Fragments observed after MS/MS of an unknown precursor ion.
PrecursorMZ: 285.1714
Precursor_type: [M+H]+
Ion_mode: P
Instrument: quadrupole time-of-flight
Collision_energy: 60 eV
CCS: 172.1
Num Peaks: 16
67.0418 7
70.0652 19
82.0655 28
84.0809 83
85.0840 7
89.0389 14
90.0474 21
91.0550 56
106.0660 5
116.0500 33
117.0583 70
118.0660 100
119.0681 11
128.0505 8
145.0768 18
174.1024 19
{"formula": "C16H20N4O", "name": "N-cyclopropyl-N-methyl-2-[3-methyl-5-(3-methylphenyl)-1H-1,2,4-triazol-1-yl]acetamide", "smiles": "Cc1cccc(-c2nc(C)nn2CC(=O)N(C)C2CC2)c1"}
